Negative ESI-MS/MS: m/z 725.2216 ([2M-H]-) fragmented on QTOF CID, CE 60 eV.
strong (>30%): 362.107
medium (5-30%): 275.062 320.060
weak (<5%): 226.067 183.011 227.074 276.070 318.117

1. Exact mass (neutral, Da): 363.1140
2. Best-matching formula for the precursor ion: C36H41N2O10S2-
3. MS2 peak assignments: 362.107 C18H20NO5S-, 320.060 C15H14NO5S-, 227.074 C11H15O3S-, 183.011 C8H7O3S-
4. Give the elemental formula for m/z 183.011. C8H7O3S-
5. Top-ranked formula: C18H21NO5S
6. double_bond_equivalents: 9
7. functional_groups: carboxylic acid, aniline nitrogen, sulfonamide, benzene ring
8. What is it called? 3-(4,5-dimethyl-2-propoxybenzenesulfonamido)benzoic acid
9. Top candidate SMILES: CCCOc1cc(C)c(C)cc1S(=O)(=O)Nc1cccc(C(=O)O)c1
